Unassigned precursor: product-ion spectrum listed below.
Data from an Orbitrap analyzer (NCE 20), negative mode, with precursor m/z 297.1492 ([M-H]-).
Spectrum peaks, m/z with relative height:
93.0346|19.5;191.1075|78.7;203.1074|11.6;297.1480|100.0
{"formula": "C19H22O3", "groups": "ketone; phenol; benzene ring", "name": "Acerogenin G", "smiles": "O=C(CCCCc1ccc(O)cc1)CCc1ccc(O)cc1"}
